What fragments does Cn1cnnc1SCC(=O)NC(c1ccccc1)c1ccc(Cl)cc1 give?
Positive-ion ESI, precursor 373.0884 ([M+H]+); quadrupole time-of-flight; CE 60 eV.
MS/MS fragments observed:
m/e: 165.0706 166.0783 199.0318 201.0476
relative abundance: 100 91 3 7
CCS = 193.9
